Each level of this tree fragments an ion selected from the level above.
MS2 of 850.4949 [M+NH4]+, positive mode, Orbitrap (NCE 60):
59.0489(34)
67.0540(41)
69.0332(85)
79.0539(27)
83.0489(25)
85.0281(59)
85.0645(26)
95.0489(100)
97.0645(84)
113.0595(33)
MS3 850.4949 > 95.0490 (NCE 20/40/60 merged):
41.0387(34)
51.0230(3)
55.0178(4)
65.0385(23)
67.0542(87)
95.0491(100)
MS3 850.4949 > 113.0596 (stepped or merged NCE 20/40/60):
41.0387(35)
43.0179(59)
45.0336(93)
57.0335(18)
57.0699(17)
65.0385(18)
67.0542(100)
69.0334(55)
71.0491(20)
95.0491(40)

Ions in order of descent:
C45H72NO14+ -(C39H65NO13)-> C6H7O+
C45H72NO14+ -(C39H63NO12)-> C6H9O2+
What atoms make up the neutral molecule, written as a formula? C45H68O14
Chemical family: Steroid esters
Compound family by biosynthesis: Terpenoids; Steroids; Pregnane steroids
Which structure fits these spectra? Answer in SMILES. CC=C(C)C(=O)OC1C2C3(C)CCC(OC4CC(OC)C(OC5OC(C)C(O)C(OC)C5O)C(C)O4)CC3CCC23OC32CCC(C(C)=O)C2(C)C1OC(=O)C(C)=CC
Name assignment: Marsdenoside B
Reported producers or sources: Marsdenia tenacissima
